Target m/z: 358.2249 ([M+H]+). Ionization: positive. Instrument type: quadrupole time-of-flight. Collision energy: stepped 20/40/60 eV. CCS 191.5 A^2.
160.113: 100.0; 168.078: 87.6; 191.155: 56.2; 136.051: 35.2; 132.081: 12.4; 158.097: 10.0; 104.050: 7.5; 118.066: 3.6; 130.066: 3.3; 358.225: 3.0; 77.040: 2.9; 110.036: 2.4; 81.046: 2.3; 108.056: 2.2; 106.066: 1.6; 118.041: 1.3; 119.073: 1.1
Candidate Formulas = C19H27N5O2 (+3.2 ppm), C19H35NOS2 (+4.5 ppm), C14H33FN3O4P (-4.6 ppm), C16H33F2NO3S (+7.6 ppm); 28 CHNOPSFCl formulas within 10 ppm
Formula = C19H27N5O2
Precursor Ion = C19H28N5O2+
Fragments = 191.155 C12H19N2+; 168.078 C7H10N3O2+; 160.113 C11H14N+; 158.097 C11H12N+; 136.051 C6H6N3O+; 132.081 C9H10N+; 118.066 C8H8N+; 104.050 C7H6N+
Diagnostic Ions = 77.040 = phenyl
Name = 3-[1-(2-methoxyethyl)-1H-pyrazol-3-yl]-1-methyl-1-(1-phenylpiperidin-3-yl)urea
Smiles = COCCn1ccc(NC(=O)N(C)C2CCCN(c3ccccc3)C2)n1
